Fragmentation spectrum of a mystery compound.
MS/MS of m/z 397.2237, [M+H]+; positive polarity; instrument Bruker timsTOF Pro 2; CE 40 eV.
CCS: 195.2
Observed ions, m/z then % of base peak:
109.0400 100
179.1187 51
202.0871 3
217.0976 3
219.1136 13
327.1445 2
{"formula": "C22H28N4O3", "smiles": "CCC(CC)n1nc(C(=O)N2CCc3c(cccc3N3CCOC3=O)C2)cc1C"}
